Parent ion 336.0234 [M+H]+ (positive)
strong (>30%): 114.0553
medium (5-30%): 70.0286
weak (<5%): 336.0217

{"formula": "C15H14BrNO3", "fragments": "114.0553 C5H8NO2+; 70.0286 C3H4NO+", "groups": "carbamate; benzene ring; morpholine; aryl bromide", "smiles": "O=C(Oc1ccc(Br)c2ccccc12)N1CCOCC1", "name": "4-bromonaphthalen-1-yl morpholine-4-carboxylate", "instrument": "Bruker timsTOF Pro 2", "collision_energy": "20 eV", "ccs": "166.0"}
